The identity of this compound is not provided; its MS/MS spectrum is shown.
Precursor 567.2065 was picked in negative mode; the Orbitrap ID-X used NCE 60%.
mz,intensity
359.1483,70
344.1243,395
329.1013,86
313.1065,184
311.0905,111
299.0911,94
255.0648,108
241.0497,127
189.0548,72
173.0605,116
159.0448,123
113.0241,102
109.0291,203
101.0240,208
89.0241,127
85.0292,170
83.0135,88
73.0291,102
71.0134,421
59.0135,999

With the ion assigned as [M+HCOO]-, the free molecule has mass 567.2065 - 44.9982 = 522.2083.
Even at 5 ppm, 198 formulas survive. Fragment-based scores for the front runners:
C23H34N6O4S2 0.0 ppm, 100%
C28H28F2N4O4 +0.8 ppm, 100%
C23H26N10O5 -0.9 ppm, 100%
C26H34O11 -3.5 ppm, 100%
Equal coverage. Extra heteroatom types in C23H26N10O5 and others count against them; C26H34O11 stands (-3.5 ppm, RDBE 10).
Top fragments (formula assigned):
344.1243 C19H20O6-, loss of C8H15O7
109.0291 C6H5O2-, loss of C21H30O11
101.0240 C4H5O3-, loss of C23H30O10
71.0134 C3H3O2-, loss of C24H32O11
59.0135 C2H3O2-, loss of C25H32O11; acetate or sugar cross-ring ion
Suggested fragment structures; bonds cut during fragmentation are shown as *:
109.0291 *Oc1cc(*)ccc1O
101.0240 *C(O)C(O)C(*)CO
71.0134 *C(O)C(*)CO
This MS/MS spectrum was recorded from COc1cc(C2c3cc(O)c(OC)cc3CC(COC3OC(CO)C(O)C(O)C3O)C2CO)ccc1O, which has the formula C26H34O11.
Be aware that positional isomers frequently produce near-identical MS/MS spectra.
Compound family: Lignan glycosides
